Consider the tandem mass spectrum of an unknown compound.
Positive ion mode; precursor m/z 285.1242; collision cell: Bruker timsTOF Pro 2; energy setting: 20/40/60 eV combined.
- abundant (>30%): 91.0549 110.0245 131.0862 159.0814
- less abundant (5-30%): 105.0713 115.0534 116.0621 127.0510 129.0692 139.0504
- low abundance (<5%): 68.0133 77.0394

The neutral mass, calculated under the [M+H-H2O]+ assumption, is 285.1242 + 17.0033 = 302.1275 Da.
Filtering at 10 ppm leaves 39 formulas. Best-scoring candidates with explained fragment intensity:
C13H19FN2O5 -1.0 ppm, 100%
C16H18N2O4 +2.8 ppm, 100%
C11H19ClN6O2 +5.6 ppm, 100%
Coverage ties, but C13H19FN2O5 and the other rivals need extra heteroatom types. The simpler C16H18N2O4 is right (+2.8 ppm; RDBE 9).
Explaining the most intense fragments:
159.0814 C11H11O+, loss of C5H6N2O2
131.0862 C10H11+, loss of C6H6N2O3
127.0510 C5H7N2O2+, loss of C11H10O
110.0245 C5H4NO2+, loss of C11H13NO
91.0549 C7H7+, loss of C9H10N2O3; benzyl/tropylium
Structural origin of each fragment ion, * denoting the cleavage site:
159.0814 *CC(Cc1ccccc1C)C(*)=O
131.0862 *CC(*)Cc1ccccc1C
127.0510 *NC(=O)c1ncoc1C
110.0245 *C(=O)c1ncoc1C
ID: Cc1ccccc1CC(CNC(=O)c1ncoc1C)C(=O)O  FORMULA: C16H18N2O4
